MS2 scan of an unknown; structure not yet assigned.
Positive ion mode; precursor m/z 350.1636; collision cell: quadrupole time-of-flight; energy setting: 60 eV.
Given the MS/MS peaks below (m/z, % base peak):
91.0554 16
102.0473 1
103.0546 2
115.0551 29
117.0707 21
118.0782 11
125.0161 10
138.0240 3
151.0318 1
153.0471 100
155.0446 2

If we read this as [M+H]+, the neutral should be 350.1636 - 1.0073 = 349.1563 Da.
Mass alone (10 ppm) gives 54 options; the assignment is C18H24ClN3O2, error +1.8 ppm, RDBE 8.
Major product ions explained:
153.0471 C9H10Cl+, loss of C9H15N3O2
118.0782 C9H10+, loss of C9H15ClN3O2
117.0707 C9H9+, loss of C9H16ClN3O2
115.0551 C9H7+, loss of C9H18ClN3O2
91.0554 C7H7+, loss of C11H18ClN3O2; benzyl/tropylium
Fragment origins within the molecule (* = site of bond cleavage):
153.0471 *Cc1c(C)cc(Cl)cc1C
118.0782 *Cc1c(C)cc(*)cc1C
117.0707 *Cc1c(C)cc(*)cc1C
115.0551 *Cc1c(C)cc(*)cc1C
Formula C18H24ClN3O2 - structure C1(C(NCc2c(C)cc(Cl)cc2C)c2nc(C)no2)CCOCC1.
